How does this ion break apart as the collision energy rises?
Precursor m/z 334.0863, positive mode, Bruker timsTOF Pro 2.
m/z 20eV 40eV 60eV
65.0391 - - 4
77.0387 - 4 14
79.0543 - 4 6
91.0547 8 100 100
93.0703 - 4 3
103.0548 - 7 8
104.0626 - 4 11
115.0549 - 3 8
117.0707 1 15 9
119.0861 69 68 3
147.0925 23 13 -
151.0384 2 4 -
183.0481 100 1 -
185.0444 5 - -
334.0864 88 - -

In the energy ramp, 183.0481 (C9H11O2S+) starts as the base peak and 91.0547 (C7H7+) ends as it.
1. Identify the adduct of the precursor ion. [M+H]+
2. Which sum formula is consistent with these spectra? C15H15N3O4S
3. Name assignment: N-[5-(furan-2-yl)-1,3,4-oxadiazol-2-yl]-4-(propan-2-yl)benzene-1-sulfonamide
4. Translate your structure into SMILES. C(C)(C)c1ccc(S(=O)(=O)Nc2nnc(-c3ccco3)o2)cc1
